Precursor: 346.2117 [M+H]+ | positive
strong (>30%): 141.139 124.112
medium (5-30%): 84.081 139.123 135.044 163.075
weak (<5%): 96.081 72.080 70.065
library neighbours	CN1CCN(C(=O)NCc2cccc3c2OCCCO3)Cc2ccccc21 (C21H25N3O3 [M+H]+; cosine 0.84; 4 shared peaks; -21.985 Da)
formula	C19H27N3O3
groups	tertiary amine, urea, benzene ring, piperazine, pyrrolidine
smiles	CC1CN2CCCC2CN1C(=O)NCc1ccc2c(c1)OCCCO2
instrument	Orbitrap ID-X
collision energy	NCE 60%
